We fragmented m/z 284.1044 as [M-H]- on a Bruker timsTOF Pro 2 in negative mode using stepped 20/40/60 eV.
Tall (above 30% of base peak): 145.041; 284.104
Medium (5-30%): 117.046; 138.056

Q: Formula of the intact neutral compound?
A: C15H15N3O3
Q: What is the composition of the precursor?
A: C15H14N3O3-
Q: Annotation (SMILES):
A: CCc1ccc(C(=O)NCc2ccc3[nH]c(=O)[nH]c3c2)o1
